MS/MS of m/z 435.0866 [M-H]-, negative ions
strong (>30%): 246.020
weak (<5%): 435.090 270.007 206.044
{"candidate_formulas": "C22H17ClN4O4 (+0.1 ppm), C20H25Cl2F2O2P (+0.3 ppm), C28H12N4O2 (-4.9 ppm); 156 CHNOPSFCl formulas within 5 ppm", "formula": "C22H17ClN4O4", "smiles": "COc1ccc(-c2nnc(COc3ccc(NC(=O)c4cccnc4Cl)cc3)o2)cc1", "name": "2-CHLORO-N-(4-{[5-(4-METHOXYPHENYL)-1,3,4-OXADIAZOL-2-YL]METHOXY}PHENYL)PYRIDINE-3-CARBOXAMIDE", "instrument": "Orbitrap ID-X", "collision_energy": "NCE 15"}
